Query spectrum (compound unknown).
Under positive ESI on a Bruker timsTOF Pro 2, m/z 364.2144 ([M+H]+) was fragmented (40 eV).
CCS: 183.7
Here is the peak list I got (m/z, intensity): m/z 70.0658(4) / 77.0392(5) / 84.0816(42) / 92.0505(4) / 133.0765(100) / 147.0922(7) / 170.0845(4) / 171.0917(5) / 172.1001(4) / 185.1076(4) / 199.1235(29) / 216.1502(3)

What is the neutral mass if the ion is [M+H]+? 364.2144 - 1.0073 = 363.2071 Da.
10 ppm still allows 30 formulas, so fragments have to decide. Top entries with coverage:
C18H26FN5O2 +0.2 ppm, 100%
C19H30N3O2P -1.2 ppm, 100%
C21H25N5O +3.3 ppm, 98%
Equal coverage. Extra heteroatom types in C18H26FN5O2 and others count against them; C21H25N5O stands (+3.3 ppm, RDBE 12).
Breaking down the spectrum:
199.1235 C13H15N2+, loss of C8H11N3O
171.0917 C11H11N2+, loss of C10H15N3O
147.0922 C9H11N2+, loss of C12H15N3O
133.0765 C8H9N2+, loss of C13H17N3O
84.0816 C5H10N+, loss of C16H16N4O; tetrahydropyridinium (piperidine type)
Give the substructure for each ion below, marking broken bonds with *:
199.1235 *CCCCC(*)c1nc2ccccc2n1C
171.0917 *CCC(*)c1nc2ccccc2n1C
147.0922 *C(*)c1nc2ccccc2n1C
133.0765 *c1nc2ccccc2n1C
The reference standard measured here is 3-[3-(but-3-yn-1-yl)-3H-diazirin-3-yl]-1-[2-(1-methyl-1H-1,3-benzodiazol-2-yl)piperidin-1-yl]propan-1-one, C21H25N5O, C#CCCC1(CCC(=O)N2CCCCC2c2nc3ccccc3n2C)N=N1.
